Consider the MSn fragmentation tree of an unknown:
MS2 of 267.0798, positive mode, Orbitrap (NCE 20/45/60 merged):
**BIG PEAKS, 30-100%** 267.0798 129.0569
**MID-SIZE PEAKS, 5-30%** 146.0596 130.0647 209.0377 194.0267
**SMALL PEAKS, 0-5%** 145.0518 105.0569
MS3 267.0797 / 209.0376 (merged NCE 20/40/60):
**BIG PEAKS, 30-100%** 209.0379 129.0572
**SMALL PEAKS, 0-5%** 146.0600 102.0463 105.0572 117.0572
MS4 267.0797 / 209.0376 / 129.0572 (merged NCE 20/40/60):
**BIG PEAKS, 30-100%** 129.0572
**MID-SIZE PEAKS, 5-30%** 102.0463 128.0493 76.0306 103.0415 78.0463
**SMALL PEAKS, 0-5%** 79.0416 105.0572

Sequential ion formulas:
C12H15N2O3S+, minus C3H6O gives C9H9N2O2S+, minus H2NO2S gives C9H7N+
1. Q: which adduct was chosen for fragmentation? [M+H]+
2. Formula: C12H14N2O3S
3. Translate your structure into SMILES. COCCNS(=O)(=O)c1cccc2cnccc12
4. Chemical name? N-(2-methoxyethyl)isoquinoline-5-sulfonamide
